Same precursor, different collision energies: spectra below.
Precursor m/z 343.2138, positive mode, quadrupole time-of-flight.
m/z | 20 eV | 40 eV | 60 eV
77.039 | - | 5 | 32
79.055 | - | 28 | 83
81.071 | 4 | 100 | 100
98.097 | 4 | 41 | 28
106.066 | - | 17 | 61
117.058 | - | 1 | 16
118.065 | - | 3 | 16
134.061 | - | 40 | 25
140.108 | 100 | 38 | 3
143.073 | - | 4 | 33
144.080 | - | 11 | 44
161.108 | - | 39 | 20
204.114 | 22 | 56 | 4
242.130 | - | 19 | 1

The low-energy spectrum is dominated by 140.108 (C8H14NO+), the high-energy spectrum by 81.071 (C6H9+).
PRECURSOR_TYPE: [M+H]+. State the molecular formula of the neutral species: C19H26N4O2. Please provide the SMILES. CCc1noc(-c2ccc(C)c(NC3CCC(NC(C)=O)CC3)c2)n1. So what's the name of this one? N-(4-{[5-(3-ethyl-1,2,4-oxadiazol-5-yl)-2-methylphenyl]amino}cyclohexyl)acetamide.
